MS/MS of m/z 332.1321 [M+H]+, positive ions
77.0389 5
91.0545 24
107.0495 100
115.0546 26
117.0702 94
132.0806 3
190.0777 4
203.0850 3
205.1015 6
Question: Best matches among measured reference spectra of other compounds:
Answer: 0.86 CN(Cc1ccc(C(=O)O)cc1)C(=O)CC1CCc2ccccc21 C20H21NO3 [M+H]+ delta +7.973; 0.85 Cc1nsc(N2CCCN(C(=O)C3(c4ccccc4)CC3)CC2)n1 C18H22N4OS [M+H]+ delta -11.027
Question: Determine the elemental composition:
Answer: C18H21NO3S
Question: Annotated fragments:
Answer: 117.0702 C9H9+; 115.0546 C9H7+; 91.0545 C7H7+
Question: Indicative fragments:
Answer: 91.0545 = benzyl/tropylium, 77.0389 = phenyl
Question: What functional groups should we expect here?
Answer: sulfone, alcohol, secondary amine, benzene ring
Question: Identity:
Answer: 2-(4-{[(2,3-dihydro-1H-inden-2-yl)amino]methyl}benzenesulfonyl)ethan-1-ol
Question: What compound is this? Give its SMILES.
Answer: O=S(=O)(CCO)c1ccc(CNC2Cc3ccccc3C2)cc1
Question: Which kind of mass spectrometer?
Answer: Bruker timsTOF Pro 2
Question: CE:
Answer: 40 eV
Question: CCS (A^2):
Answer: 188.2
